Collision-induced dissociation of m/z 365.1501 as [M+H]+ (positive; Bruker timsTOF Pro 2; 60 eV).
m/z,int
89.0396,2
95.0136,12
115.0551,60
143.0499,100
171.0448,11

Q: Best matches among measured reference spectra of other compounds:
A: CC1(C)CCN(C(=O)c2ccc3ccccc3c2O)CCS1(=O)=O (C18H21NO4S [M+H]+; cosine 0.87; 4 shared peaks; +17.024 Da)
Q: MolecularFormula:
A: C21H20N2O4
Q: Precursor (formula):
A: C21H21N2O4+
Q: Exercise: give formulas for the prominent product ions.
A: 143.0499 C10H7O+; 115.0551 C9H7+; 95.0136 C5H3O2+
Q: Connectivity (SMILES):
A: O=C(NC1CCN(C(=O)c2ccco2)CC1)c1cc(O)c2ccccc2c1
Q: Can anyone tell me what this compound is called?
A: N-[1-(furan-2-carbonyl)piperidin-4-yl]-4-hydroxynaphthalene-2-carboxamide
